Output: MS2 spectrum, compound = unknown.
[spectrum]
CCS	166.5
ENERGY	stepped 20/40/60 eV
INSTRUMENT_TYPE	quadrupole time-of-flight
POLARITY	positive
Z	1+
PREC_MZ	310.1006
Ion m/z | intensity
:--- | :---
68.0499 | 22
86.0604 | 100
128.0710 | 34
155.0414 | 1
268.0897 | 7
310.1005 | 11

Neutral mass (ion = [M+H]+): 310.1006 - 1.0073 = 309.0933 Da.
At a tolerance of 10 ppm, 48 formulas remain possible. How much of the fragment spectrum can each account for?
C15H17FNO3P +1.0 ppm, 100%
C11H14F3N3O4 -1.0 ppm, 100%
C9H19N5O3S2 +1.3 ppm, 100%
C14H13F2N3O3 +2.7 ppm, 100%
Equal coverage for C14H13F2N3O3 and C11H14F3N3O4 in the MS/MS; the formula we report is C14H13F2N3O3 (+2.7 ppm, RDBE 9).
Explained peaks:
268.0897 C12H12F2N3O2+, loss of ketene (C2H2O)
128.0710 C6H10NO2+, loss of C8H4F2N2O
86.0604 C4H8NO+, loss of C10H6F2N2O2
68.0499 C4H6N+, loss of C10H8F2N2O3
These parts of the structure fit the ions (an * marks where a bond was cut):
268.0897 *N1CC(O)CC1c1nc(-c2ccc(F)c(F)c2)no1
128.0710 *C1CC(O)CN1C(C)=O
86.0604 *C1CC(O)CN1*
Annotation: CC(=O)N1CC(O)CC1c1nc(-c2ccc(F)c(F)c2)no1, C14H13F2N3O3
